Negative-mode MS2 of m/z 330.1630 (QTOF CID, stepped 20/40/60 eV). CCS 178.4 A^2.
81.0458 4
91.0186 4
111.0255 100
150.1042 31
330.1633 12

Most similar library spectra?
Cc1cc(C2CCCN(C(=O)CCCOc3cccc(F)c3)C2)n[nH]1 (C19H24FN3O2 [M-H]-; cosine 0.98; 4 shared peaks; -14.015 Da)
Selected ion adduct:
[M-H]-
Molecular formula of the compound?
C18H22FN3O2
IHD?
9
Identify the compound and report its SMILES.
c1c(F)cccc1OCCCC(=O)N1CCCC(c2ccn[nH]2)C1
